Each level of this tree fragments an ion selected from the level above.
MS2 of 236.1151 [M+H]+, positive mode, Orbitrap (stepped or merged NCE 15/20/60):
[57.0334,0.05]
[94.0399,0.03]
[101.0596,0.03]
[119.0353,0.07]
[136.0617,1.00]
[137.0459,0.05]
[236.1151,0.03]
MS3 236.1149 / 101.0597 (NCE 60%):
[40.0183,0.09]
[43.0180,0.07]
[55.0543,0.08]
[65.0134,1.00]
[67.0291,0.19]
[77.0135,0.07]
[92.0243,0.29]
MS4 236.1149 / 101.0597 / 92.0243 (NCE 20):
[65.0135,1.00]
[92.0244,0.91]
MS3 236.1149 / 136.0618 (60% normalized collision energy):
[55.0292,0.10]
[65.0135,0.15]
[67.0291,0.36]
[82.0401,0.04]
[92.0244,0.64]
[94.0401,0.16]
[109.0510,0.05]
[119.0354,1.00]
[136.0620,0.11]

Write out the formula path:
C10H14N5O2+, minus C5H5N5 gives C5H9O2+
C10H14N5O2+, minus C5H8O2 gives C5H6N5+
- Predicted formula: C10H13N5O2
- SMILES: CC1OC(n2cnc3c(N)ncnc32)CC1O
- What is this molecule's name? 2',5'-Dideoxyadenosine
